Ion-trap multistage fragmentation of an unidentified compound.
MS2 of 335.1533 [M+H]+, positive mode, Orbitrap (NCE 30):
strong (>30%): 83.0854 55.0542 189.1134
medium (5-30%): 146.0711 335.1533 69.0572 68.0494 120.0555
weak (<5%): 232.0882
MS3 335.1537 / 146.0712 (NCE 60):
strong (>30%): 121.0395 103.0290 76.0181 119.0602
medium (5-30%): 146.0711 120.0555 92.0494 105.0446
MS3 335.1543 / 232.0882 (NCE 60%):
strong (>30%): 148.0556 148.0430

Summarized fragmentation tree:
C16H23N4O2S+, minus C8H15NO2S gives C8H8N3+
Anyone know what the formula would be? C16H22N4O2S. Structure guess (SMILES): N#Cc1ccnc(N2CCN(S(=O)(=O)CC3CCCC3)CC2)c1.
